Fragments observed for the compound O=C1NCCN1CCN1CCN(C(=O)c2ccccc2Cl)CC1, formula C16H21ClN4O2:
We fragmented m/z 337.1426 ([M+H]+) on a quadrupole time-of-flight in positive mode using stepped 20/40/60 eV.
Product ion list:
- 70.0651   6
- 71.0604   6
- 75.0229   2
- 110.9999   14
- 113.0714   100
- 138.9951   33
- 182.0373   2
- 208.0528   4
- 337.1433   83
CCS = 179.2
